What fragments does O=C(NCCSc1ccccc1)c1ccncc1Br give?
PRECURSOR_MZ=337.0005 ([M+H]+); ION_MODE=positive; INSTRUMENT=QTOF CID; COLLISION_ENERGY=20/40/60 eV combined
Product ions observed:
337.001 / 100.0 <C14H14BrN2OS+>, 170.968 / 56.2, 157.960 / 28.9 <C5H5BrN+>, 156.952 / 24.5 <C5H4BrN+>, 109.011 / 15.5 <C6H5S+>, 137.043 / 14.8 <C8H9S+>, 78.035 / 14.4 <C5H4N+>, 200.966 / 10.6 <C6H6BrN2O+>
CCS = 170.6
